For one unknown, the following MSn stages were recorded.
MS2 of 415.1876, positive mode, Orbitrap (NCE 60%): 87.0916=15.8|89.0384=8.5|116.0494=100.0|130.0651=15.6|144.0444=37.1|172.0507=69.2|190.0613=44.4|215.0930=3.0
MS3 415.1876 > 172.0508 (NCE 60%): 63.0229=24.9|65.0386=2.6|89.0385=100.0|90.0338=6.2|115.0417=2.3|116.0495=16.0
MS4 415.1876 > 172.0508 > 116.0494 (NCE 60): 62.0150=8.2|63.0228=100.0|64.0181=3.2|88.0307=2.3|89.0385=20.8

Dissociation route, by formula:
C23H23N6O2+ -(C14H17N3O)-> C9H6N3O+ -(CN2O)-> C8H6N+
ADDUCT	[M+H]+
FORMULA	C23H22N6O2
SMILES	O=C(Cc1c[nH]c2ccccc12)N1CCN(C(=O)c2cc(-c3ccncc3)n[nH]2)CC1
NAME	2-(1H-INDOL-3-YL)-1-{4-[5-(PYRIDIN-4-YL)-1H-PYRAZOLE-3-CARBONYL]PIPERAZIN-1-YL}ETHAN-1-ONE
